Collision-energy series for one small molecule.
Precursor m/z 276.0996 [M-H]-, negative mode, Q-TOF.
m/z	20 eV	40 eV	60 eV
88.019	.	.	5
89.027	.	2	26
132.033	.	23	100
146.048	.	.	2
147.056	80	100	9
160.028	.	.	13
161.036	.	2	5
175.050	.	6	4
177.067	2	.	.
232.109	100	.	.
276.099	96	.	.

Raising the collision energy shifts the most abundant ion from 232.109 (C12H14N3O2-) to 132.033 (C7H4N2O-).
Question: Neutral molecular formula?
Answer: C13H15N3O4
Question: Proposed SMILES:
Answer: N(C(=O)c1ccc2[nH]c(=O)n(C)c2c1)C(CC)C(=O)O
